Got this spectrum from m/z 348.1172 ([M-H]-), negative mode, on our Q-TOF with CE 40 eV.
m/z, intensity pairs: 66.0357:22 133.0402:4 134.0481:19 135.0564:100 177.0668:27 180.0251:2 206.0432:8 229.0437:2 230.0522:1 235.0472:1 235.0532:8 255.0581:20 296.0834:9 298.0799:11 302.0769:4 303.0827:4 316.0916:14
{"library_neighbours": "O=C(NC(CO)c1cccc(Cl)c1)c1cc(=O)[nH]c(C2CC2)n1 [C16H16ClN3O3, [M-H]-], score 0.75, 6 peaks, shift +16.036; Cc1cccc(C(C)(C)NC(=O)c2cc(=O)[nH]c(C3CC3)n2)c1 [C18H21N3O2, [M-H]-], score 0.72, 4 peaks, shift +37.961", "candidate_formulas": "C11H25ClFN3O4S (+1.8 ppm), C17H17F2N3O3 (+1.9 ppm), C13H21F5NO2P (+4.2 ppm), C13H24N3O4PS (+5.6 ppm); 75 CHNOPSFCl formulas within 10 ppm", "formula": "C17H17F2N3O3", "fragments": "316.0916 C16H12F2N3O2-; 302.0769 C15H10F2N3O2-; 298.0799 C16H10F2N3O-; 296.0834 C16H11FN3O2-; 177.0668 C9H9N2O2-; 135.0564 C7H7N2O-; 134.0481 C7H6N2O-; 133.0402 C7H5N2O-", "smiles": "COCC(NC(=O)c1cc(=O)[nH]c(C2CC2)n1)c1ccc(F)c(F)c1", "name": "2-cyclopropyl-N-[1-(3,4-difluorophenyl)-2-methoxyethyl]-6-oxo-1,6-dihydropyrimidine-4-carboxamide"}
